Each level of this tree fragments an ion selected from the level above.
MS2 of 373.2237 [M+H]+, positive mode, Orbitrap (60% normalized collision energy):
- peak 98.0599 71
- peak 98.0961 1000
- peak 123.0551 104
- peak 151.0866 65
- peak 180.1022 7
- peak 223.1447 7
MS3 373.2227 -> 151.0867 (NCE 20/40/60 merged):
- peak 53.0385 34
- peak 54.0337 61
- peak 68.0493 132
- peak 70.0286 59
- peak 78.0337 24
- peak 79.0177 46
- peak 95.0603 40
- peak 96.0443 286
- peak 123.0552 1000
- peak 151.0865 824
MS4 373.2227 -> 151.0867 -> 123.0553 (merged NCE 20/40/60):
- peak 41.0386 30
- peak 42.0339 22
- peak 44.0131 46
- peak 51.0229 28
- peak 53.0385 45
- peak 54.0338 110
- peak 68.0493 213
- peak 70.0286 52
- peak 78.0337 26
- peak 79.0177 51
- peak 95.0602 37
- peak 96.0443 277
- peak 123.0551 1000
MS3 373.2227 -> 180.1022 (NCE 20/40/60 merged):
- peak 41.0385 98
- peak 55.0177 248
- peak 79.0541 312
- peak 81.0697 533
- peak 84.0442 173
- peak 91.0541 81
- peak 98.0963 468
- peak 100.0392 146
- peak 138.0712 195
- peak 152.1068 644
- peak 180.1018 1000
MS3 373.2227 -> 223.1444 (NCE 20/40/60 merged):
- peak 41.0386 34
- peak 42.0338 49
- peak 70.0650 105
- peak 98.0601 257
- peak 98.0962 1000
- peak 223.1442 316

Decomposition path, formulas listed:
C20H29N4O3+ -(C12H18N2O2)-> C8H11N2O+ -(C2H4)-> C6H7N2O+
C20H29N4O3+ -(C10H15N3O)-> C10H14NO2+
C20H29N4O3+ -(C8H10N2O)-> C12H19N2O2+
1. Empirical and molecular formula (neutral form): C20H28N4O3
2. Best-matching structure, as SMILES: CN1CC(C(=O)N2CCC(COc3cc(C4CCC4)ncn3)CC2)CC1=O
